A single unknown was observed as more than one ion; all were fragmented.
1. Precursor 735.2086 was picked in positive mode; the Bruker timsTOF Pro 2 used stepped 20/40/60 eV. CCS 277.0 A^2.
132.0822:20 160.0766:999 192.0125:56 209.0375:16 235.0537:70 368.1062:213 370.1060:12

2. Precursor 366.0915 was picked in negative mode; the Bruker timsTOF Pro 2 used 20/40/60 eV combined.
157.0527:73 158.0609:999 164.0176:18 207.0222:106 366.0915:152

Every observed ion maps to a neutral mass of 367.1007 from 735.2086 as [2M+H]+; 367.0988 from 366.0915 as [M-H]-.
What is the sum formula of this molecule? C19H17N3O3S
Main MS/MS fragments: from the [2M+H]+ precursor, 368.1062 C19H18N3O3S+, 235.0537 C11H11N2O2S+, 192.0125 C9H6NO2S+, 160.0766 C10H10NO+
Any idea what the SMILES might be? Cc1oc(-c2cccs2)nc1C(=O)NC(C)c1ccc2c(c1)CC(=O)N2
Identified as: 5-methyl-N-[1-(2-oxo-2,3-dihydro-1H-indol-5-yl)ethyl]-2-(thiophen-2-yl)-1,3-oxazole-4-carboxamide
